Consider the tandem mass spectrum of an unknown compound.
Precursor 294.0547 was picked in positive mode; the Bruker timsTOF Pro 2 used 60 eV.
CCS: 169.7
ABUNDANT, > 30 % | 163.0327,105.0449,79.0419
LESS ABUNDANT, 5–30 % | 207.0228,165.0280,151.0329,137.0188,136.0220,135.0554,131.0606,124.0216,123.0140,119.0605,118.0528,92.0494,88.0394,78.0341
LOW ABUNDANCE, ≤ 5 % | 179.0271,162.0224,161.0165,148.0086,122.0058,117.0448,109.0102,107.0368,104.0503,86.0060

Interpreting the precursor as [M+H]+ gives M = 294.0547 - 1.0073, i.e. 293.0474 Da.
Candidates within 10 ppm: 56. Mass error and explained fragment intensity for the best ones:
C12H11N3O4S +1.4 ppm, 94%
C10H13F2N3OS2 +2.1 ppm, 87%
C9H12FN3O5S -2.5 ppm, 89%
C13H7N7S -3.2 ppm, 82%
C10H8FN7OS -7.1 ppm, 87%
C12H11N3O4S was retained as the molecular formula: +1.4 ppm, RDBE 9, best fragment agreement.
Interpreting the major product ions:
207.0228 C9H7N2O2S+, loss of C3H5NO2
163.0327 C8H7N2S+, loss of C4H5NO4
88.0394 C3H6NO2+, loss of C9H6N2O2S
79.0419 C5H5N+, loss of C7H7N2O4S
78.0341 C5H4N+, loss of C7H8N2O4S
The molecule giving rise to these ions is C(N)(=O)OCCOC(=O)c1cnc(-c2ccncc2)s1 (C12H11N3O4S).
